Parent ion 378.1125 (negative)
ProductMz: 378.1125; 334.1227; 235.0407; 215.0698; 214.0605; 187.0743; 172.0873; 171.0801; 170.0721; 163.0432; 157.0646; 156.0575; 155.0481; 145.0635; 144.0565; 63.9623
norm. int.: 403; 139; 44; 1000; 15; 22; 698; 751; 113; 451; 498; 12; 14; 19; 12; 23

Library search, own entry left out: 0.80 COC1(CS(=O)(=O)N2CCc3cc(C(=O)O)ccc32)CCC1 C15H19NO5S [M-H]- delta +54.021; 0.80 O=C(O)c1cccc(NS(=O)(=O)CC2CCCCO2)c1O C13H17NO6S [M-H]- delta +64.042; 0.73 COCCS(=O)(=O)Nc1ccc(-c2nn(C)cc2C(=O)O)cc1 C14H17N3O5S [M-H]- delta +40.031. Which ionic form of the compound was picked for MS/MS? [M-H]-. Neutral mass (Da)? 379.1202. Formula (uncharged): C17H21N3O5S. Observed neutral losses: CO2 (carbon dioxide) to 334.1227. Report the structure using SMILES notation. c1cc(-c2nn(C)cc2C(=O)O)ccc1NS(=O)(=O)CC1CCCCO1. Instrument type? Bruker timsTOF Pro 2. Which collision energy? 40 eV. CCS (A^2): 207.7.
